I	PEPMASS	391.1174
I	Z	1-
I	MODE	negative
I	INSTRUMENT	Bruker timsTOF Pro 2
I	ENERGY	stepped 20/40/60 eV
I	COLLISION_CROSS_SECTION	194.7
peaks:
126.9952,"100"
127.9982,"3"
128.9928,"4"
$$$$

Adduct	[M+HCOO]-
Neutral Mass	346.1197
Formula	C17H19ClN4O2
Fragments	126.9952 C6H4ClO-
Smiles	O=C(CN1CCc2cncnc2C1)NCCOc1cccc(Cl)c1
